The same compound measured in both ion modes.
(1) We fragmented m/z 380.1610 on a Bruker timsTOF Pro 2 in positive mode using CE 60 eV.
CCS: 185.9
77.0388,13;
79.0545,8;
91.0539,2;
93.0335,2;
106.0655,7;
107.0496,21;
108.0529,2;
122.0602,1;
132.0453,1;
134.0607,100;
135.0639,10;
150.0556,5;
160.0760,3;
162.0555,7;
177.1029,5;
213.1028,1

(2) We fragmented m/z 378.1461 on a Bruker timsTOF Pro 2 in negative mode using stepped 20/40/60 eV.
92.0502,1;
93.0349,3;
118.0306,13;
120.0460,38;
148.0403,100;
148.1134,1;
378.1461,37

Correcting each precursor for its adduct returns 379.1537 from 380.1610 as [M+H]+; 379.1534 from 378.1461 as [M-H]-.
Question: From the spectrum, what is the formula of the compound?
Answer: C21H21N3O4
Question: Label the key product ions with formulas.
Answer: from the [M-H]- precursor, 148.0403 C8H6NO2-, 120.0460 C7H6NO-, 118.0306 C7H4NO-, 93.0349 C6H5O-
Question: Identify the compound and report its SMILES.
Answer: O=C(CCN1C(=O)COc2ccccc21)Nc1cccc(N2CCCC2=O)c1
